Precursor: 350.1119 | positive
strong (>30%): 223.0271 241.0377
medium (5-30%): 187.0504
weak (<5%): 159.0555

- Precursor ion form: [M+H]+
- Candidate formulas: C14H15F4N3O3 (-0.9 ppm), C13H16N7O3P (-1.7 ppm), C11H22ClF2N3O3S (+2.2 ppm), C14H16ClN7O2 (-2.2 ppm), C15H25ClNO2PS (+4.0 ppm); 49 CHNOPSFCl formulas within 5 ppm
- Formula: C14H16ClN7O2
- Candidate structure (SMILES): CN(C)c1n[nH]c(NC(=O)c2ccc(Cl)c(N3CCNC3=O)c2)n1
- Instrument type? Orbitrap ID-X
- Collision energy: NCE 30%
